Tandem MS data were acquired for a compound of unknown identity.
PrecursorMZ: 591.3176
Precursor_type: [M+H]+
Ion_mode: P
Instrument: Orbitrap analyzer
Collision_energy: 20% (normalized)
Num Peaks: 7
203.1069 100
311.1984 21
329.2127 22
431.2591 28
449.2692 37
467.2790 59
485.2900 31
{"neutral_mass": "590.3091", "formula": "C32H46O10", "groups": "carboxylic acid; ester; ketone; alcohol", "smiles": "CC(=O)OC(C)(C)C=CC(=O)C(C)(O)C1C(O)CC2(C)C3CC=C(C(C)(C)C(=O)O)C(CC(=O)O)C3(C)C(=O)CC12C"}
